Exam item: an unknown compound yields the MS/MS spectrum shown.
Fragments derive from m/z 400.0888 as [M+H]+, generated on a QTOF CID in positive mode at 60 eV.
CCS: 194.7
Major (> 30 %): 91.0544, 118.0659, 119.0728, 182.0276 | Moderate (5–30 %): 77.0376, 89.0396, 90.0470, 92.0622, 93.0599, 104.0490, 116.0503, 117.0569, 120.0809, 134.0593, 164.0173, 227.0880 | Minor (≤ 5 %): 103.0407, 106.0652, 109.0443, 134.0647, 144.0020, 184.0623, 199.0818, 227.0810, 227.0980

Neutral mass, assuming [M+H]+: 400.0888 - 1.0073 = 399.0815 Da.
formula_candidates=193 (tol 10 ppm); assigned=C17H19ClFN3O3S; error=-1.1 ppm; rdbe=9
Fragment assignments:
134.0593 C8H8NO+, loss of C9H12ClFN2O2S
120.0809 C8H10N+, loss of C9H10ClFN2O3S
119.0728 C8H9N+, loss of C9H11ClFN2O3S
117.0569 C8H7N+, loss of C9H13ClFN2O3S
104.0490 C7H6N+, loss of C10H14ClFN2O3S
91.0544 C7H7+, loss of C10H13ClFN3O3S
77.0376 C6H5+, loss of C11H15ClFN3O3S; phenyl
Explained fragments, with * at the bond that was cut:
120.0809 *CNc1ccc(C)c(*)c1
119.0728 *CNc1ccc(C)c(*)c1
117.0569 *CNc1ccc(C)c(*)c1
104.0490 *Nc1ccc(C)c(*)c1
Matched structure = N-(4-chloro-2-fluorophenyl)-2-{[3-(dimethylsulfamoyl)-4-methylphenyl]amino}acetamide, C17H19ClFN3O3S, Cc1ccc(NCC(=O)Nc2ccc(Cl)cc2F)cc1S(=O)(=O)N(C)C
